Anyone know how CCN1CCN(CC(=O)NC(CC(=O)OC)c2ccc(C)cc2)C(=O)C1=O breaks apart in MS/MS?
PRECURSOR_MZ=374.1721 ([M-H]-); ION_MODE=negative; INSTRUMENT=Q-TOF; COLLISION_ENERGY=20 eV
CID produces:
tall [above 30% of base peak] | 198.0884
medium [5-30%] | 115.0512 / 170.0930
short [below 5%] | 99.0193 / 99.0573 / 127.0865 / 161.0596 / 300.1346 / 374.1792
CCS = 195.4
